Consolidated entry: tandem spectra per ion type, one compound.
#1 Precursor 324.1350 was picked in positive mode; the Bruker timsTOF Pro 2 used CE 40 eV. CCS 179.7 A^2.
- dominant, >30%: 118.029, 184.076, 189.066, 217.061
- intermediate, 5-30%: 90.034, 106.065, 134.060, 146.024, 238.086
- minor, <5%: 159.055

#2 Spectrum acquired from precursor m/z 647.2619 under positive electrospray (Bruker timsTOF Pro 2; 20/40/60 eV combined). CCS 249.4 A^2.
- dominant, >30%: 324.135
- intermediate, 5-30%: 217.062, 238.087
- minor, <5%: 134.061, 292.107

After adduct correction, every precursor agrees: 323.1277 from 324.1350 as [M+H]+, 323.1273 from 647.2619 as [2M+H]+.
- Formula: C18H17N3O3
- Which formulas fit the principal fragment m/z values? from the [M+H]+ precursor, 217.061 C11H9N2O3+; 189.066 C10H9N2O2+; 118.029 C7H4NO+; 106.065 C7H8N+; 90.034 C6H4N+
- What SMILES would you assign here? COCc1nnc(-c2cccc(C(=O)N(C)c3ccccc3)c2)o1
- What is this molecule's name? 3-[5-(methoxymethyl)-1,3,4-oxadiazol-2-yl]-N-methyl-N-phenylbenzamide
